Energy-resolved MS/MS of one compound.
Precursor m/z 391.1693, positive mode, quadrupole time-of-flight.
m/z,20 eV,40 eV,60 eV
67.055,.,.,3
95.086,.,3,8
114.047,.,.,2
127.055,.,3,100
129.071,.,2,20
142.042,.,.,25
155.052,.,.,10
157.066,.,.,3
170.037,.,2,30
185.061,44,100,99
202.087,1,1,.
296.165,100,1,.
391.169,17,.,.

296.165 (C19H22NO2+) rules the low-energy spectrum, and 127.055 (C10H7+) rules the high-energy one.
In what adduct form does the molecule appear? [M+H]+
Neutral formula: C20H26N2O4S
Inferred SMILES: COc1cc2ccccc2cc1C(=O)NCC1(NS(C)(=O)=O)CCCCC1
